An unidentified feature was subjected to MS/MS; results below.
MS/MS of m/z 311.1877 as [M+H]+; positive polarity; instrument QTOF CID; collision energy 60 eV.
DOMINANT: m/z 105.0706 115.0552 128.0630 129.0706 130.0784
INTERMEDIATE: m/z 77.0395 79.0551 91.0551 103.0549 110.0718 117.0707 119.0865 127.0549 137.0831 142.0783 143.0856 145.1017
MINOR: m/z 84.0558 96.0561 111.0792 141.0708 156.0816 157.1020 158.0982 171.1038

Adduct [M+H]+ -> M = 311.1877 - 1.0073 = 310.1804 Da
A 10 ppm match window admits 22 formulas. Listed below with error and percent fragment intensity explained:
C15H23FN4O2 -0.3 ppm, 96%
C18H22N4O +3.4 ppm, 100%
C11H19FN10 +8.4 ppm, 100%
No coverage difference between C18H22N4O and C11H19FN10 was observed; formula = C18H22N4O (+3.4 ppm, RDBE 10).
Product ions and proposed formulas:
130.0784 C10H10+, loss of C8H13N4O
129.0706 C10H9+, loss of C8H14N4O
128.0630 C10H8+, loss of C8H15N4O
115.0552 C9H7+, loss of C9H16N4O
105.0706 C8H9+, loss of C10H14N4O
Hence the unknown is c1c(C)cc(C)cc1C1(C(=O)N2CCn3nc(C)nc3C2)CC1, corresponding to C18H22N4O.
